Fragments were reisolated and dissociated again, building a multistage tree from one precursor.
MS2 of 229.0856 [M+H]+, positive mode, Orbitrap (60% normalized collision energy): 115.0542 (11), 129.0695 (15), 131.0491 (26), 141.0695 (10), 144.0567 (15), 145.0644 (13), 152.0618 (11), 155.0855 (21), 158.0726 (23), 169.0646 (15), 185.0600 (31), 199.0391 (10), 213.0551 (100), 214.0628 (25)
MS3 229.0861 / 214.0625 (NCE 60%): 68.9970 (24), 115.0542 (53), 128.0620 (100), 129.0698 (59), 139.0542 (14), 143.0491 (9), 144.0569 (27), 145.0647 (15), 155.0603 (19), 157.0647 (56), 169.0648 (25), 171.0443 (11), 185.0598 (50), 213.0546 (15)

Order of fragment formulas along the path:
C14H13O3+, minus CH3 gives C13H10O3+
FORMULA	C14H12O3
SMILES	CC1(C)C=Cc2cc3ccc(=O)oc3cc2O1
NAME	Xanthyletin
